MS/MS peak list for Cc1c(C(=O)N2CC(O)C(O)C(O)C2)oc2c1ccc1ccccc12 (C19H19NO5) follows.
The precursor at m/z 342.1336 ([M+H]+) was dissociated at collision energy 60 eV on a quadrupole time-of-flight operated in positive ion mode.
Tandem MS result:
W [<5%]: 127.055 181.067 [C13H9O+]
M [5-30%]: 151.055 [C12H7+] 165.070 [C13H9+] 209.061 [C14H9O2+]
S [>30%]: 152.063 [C12H8+] 153.070 [C12H9+]
CCS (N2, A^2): 179.1
